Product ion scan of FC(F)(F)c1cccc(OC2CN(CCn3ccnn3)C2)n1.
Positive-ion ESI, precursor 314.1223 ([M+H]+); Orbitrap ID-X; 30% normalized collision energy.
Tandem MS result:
# >30%
80.049,82.065,94.065,108.068,123.091,151.098
# 5-30%
68.049,95.060,106.065,121.076,151.086,314.122
